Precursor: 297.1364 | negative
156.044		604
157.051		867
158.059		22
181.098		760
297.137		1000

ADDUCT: [M-H]-
FORMULA: C16H18N4O2
FRAGMENTS: 181.098 C9H13N2O2-; 157.051 C8H5N4-
SMILES: CC1CC(c2nc(-c3ccnc4[nH]ccc34)no2)CC(C)O1
NAME: 5-(2,6-dimethyloxan-4-yl)-3-{1H-pyrrolo[2,3-b]pyridin-4-yl}-1,2,4-oxadiazole
INSTRUMENT: Bruker timsTOF Pro 2
COLLISION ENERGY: 20/40/60 eV combined
CCS: 182.1
